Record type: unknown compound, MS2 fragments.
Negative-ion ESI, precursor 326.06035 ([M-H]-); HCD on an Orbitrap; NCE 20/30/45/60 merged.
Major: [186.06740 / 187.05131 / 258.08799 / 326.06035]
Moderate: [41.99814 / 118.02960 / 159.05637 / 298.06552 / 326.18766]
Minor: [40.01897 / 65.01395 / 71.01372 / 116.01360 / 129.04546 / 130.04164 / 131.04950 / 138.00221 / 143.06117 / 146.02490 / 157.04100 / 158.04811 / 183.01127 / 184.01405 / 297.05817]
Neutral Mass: 327.0678
Precursor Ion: C16H12N3O3S-
Fragments: 298.06552 C15H12N3O2S-, 187.05131 C10H7N2O2-, 186.06740 C10H8N3O-, 159.05637 C9H7N2O-, 158.04811 C9H6N2O-, 138.00221 C6H4NOS-, 41.99814 CNO-, 40.01897 C2H2N-
Neutral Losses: CO (carbon monoxide) to 298.06552
Diagnostic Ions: 41.99814 = cyanate
Formula: C16H13N3O3S
Rdbe: 12
Groups: amide; benzene ring; thiophene; pyrazole
Smiles: O=C(NCc1ccsc1)c1cc(-c2ccc3c(c2)OCO3)n[nH]1
